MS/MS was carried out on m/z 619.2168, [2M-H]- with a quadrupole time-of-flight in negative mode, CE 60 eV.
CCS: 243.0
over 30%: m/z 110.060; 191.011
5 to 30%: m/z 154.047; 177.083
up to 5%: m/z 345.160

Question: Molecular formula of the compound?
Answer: C15H16F2N2O3
Question: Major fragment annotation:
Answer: 177.083 C10H10FN2-; 154.047 C8H6F2N-; 110.060 C6H8NO-
Question: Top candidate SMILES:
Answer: O=C(O)C1(C(=O)N2CCN(c3cc(F)ccc3F)CC2)CC1
